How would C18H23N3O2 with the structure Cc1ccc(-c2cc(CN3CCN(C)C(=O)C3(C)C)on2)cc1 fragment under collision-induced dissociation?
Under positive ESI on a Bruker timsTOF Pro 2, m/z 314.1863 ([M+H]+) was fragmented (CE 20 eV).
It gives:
strong (>30%): 229.1342 [C14H17N2O+] 286.1919 [C17H24N3O+]
medium (5-30%): 126.0918 [C7H12NO+] 127.1236 [C7H15N2+] 155.1186 [C8H15N2O+] 215.1185 [C13H15N2O+] 314.1869 [C18H24N3O2+]
weak (<5%): 172.0763 [C11H10NO+] 244.1454 [C14H18N3O+] 283.1447 [C17H19N2O2+]
CCS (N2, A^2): 182.2
